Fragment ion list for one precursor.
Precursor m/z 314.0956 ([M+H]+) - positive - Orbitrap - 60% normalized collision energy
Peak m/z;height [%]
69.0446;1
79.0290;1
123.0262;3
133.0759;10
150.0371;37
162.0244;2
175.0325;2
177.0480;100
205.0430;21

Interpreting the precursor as [M+H]+ gives M = 314.0956 - 1.0073, i.e. 313.0883 Da.
formula_candidates=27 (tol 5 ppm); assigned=C16H15N3O2S; error=-0.6 ppm; rdbe=11
Explained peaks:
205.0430 C10H9N2OS+, loss of C6H7NO
177.0480 C9H9N2S+, loss of C7H7NO2
Bond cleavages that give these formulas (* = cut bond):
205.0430 *C(=O)c1sc2nc(C)cc(C)c2c1N
177.0480 *c1sc2nc(C)cc(C)c2c1N
The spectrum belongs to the C16H15N3O2S compound Cc1cc(C)c2c(N)c(C(=O)Nc3cccc(O)c3)sc2n1.
